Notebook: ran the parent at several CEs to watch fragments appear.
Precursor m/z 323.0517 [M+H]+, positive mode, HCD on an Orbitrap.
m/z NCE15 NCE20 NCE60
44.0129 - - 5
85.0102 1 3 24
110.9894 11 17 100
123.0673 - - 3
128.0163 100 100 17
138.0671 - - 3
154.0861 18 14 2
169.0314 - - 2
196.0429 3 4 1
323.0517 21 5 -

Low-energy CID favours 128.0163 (C5H6NOS+), whereas high-energy CID favours 110.9894 (C5H3OS+).
Q: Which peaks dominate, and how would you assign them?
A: 154.0861 C8H12NO2+; 128.0163 C5H6NOS+; 110.9894 C5H3OS+; 85.0102 C4H5S+
Q: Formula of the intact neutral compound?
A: C14H14N2O3S2
Q: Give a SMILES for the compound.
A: COc1ccc(NC(=S)NC(=O)c2cccs2)cc1OC
